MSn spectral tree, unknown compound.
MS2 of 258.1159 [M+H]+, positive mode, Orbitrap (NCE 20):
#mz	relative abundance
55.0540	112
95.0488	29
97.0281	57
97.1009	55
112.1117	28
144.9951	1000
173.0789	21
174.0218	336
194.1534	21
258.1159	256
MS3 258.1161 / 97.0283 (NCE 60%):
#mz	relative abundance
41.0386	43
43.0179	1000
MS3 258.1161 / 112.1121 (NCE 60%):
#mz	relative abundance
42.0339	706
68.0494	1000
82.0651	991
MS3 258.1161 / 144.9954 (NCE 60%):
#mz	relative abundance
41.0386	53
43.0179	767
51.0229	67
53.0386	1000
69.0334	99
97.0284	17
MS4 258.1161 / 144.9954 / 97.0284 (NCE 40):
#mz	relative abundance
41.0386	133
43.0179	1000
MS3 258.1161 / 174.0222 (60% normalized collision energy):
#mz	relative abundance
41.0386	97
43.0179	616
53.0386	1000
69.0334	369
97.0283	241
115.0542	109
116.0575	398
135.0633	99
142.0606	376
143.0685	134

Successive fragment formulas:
C12H20NO3S+, minus C5H6O3S gives C7H14N+
C12H20NO3S+, minus C7H15N gives C5H5O3S+, minus OS gives C5H5O2+
C12H20NO3S+, minus C6H12 gives C6H8NO3S+
Which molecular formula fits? C12H19NO3S. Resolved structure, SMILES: CCC1(CC)CN(S(=O)(=O)c2ccc(C)o2)C1.
